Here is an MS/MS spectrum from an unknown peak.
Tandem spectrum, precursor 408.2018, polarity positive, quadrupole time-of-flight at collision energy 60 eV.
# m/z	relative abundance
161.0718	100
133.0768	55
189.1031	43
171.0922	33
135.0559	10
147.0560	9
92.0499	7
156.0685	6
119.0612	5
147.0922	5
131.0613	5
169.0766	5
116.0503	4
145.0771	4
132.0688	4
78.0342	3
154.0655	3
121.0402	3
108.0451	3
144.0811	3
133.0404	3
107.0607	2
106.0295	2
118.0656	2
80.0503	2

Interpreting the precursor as [M+H]+ gives M = 408.2018 - 1.0073, i.e. 407.1945 Da.
Entry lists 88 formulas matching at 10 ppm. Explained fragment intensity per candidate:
C16H26N9O2P -0.5 ppm, 100%
C17H26ClN9O -0.9 ppm, 100%
C22H28ClF2N3 +1.3 ppm, 100%
C22H25N5O3 -3.0 ppm, 100%
C20H24F3N5O +3.0 ppm, 100%
Both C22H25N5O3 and C20H24F3N5O rationalize the MS/MS pattern to the same extent, and the correct formula is C20H24F3N5O (+3.0 ppm, RDBE 10).
Product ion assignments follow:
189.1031 C11H13N2O+, loss of C9H12F3N3
171.0922 C11H11N2+, loss of C9H14F3N3O
161.0718 C9H9N2O+, loss of C11H16F3N3
147.0560 C8H7N2O+, loss of C12H18F3N3
135.0559 C7H7N2O+, loss of C13H18F3N3
Assign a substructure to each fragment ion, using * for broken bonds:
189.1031 *C(=O)c1cccnc1N1CCCCC1
Answer: C20H24F3N5O, O=C(c1cccnc1N1CCCCC1)N1CCCC(n2nccc2C(F)(F)F)C1
